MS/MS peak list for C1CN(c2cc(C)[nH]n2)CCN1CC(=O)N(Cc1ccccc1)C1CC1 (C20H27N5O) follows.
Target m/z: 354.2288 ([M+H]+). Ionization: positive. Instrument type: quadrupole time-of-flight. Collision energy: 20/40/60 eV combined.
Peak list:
- 98.0728 -> 5 = C4H8N3+
- 108.0570 -> 5 = C5H6N3+
- 124.0880 -> 9 = C6H10N3+
- 136.0878 -> 11 = C7H10N3+
- 149.0832 -> 13 = C7H9N4+
- 164.1065 -> 50 = C10H14NO+
- 179.1304 -> 100 = C9H15N4+
- 354.2303 -> 91 = C20H28N5O+
Ion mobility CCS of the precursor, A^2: 193.0
